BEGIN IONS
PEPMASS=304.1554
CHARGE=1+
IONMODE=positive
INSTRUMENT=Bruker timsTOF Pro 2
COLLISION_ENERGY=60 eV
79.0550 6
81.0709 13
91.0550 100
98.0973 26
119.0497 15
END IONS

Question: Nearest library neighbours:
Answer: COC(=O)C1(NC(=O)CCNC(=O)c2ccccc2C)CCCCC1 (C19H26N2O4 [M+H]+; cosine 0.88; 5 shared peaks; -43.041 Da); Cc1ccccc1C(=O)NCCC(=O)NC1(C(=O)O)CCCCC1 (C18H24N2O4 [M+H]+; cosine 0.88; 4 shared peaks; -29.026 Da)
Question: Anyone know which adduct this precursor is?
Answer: [M+H]+
Question: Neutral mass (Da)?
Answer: 303.1471
Question: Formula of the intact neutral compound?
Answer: C17H21NO4
Question: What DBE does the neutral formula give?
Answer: 8
Question: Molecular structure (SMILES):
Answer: COC(=O)C1(NC(=O)C2Cc3ccccc3O2)CCCCC1
